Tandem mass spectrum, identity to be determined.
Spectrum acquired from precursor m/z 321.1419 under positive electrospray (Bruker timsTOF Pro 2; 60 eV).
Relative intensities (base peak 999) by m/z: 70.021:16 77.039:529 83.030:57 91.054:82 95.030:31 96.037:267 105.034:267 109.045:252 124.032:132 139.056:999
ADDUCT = [M+H]+
NEUTRAL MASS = 320.1336
FORMULA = C17H18F2N2O2
RDBE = 9
GROUPS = methoxy; urea; benzene ring; aryl fluoride
SMILES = c1cc(OC)c(F)cc1CN(C)C(=O)NCc1ccc(F)cc1
